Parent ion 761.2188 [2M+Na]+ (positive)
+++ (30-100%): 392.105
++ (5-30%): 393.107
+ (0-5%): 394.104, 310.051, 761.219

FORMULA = C19H19N3O3S
RDBE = 12
SMILES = CC1OCCN(C(=O)c2ccc3sccc3c2)C1c1nc(C2CC2)no1
NAME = (2R,3S)-4-(1-benzothiophene-5-carbonyl)-3-(3-cyclopropyl-1,2,4-oxadiazol-5-yl)-2-methylmorpholine
INSTRUMENT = Bruker timsTOF Pro 2
COLLISION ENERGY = stepped 20/40/60 eV
CCS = 270.0
